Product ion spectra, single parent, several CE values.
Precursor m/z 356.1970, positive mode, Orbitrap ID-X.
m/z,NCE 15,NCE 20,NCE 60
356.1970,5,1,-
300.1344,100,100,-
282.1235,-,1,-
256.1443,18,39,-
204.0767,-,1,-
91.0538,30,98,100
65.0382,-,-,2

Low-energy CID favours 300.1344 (C16H18N3O3+), whereas high-energy CID favours 91.0538 (C7H7+).
Precursor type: [M+H]+. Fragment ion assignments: 300.1344 C16H18N3O3+; 256.1443 C15H18N3O+; 91.0538 C7H7+. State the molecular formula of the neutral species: C20H25N3O3. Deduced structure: CC(C)(C)n1nc(C2CCC(=O)C2)cc1NC(=O)OCc1ccccc1.
